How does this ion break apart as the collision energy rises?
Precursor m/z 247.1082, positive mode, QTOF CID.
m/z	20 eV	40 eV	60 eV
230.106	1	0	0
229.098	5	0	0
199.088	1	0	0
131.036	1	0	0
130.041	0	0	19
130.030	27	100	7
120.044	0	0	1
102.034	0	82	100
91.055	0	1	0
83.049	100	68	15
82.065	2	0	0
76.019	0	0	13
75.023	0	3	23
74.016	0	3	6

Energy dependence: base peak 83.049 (C5H7O+) at low CE -> 102.034 (C7H4N+) at high CE.
1. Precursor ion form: [M+H]+
2. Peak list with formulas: 130.030 C8H4NO+; 102.034 C7H4N+; 83.049 C5H7O+; 76.019 C5H2N+; 75.023 C6H3+
3. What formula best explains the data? C13H14N2O3
4. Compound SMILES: c1(C#N)cccc(C(=O)NCC2(O)CCOC2)c1
